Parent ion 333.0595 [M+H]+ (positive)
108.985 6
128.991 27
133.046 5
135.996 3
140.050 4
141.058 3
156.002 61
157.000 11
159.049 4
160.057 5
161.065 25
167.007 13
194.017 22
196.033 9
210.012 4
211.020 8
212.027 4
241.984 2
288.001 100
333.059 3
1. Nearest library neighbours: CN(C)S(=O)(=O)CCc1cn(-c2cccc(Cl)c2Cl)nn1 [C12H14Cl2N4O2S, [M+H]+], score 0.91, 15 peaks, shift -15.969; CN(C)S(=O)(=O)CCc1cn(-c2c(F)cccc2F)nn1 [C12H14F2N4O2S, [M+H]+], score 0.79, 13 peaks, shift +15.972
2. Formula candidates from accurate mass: C11H21ClO5S2 (+1.0 ppm), C10H8ClF3N8 (+2.9 ppm), C12H14ClFN4O2S (+3.7 ppm), C13H15ClFN2O3P (+8.9 ppm); 103 CHNOPSFCl formulas within 10 ppm
3. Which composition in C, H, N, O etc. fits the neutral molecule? C12H14ClFN4O2S
4. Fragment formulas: 288.001 C10H8ClFN3O2S+
5. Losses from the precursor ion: C2H7N (dimethylamine or ethylamine) to 288.001
6. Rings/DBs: 7
7. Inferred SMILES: CN(C)S(=O)(=O)CCc1cn(-c2cccc(Cl)c2F)nn1
8. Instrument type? Bruker timsTOF Pro 2
9. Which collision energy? 20/40/60 eV combined
10. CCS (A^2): 171.9
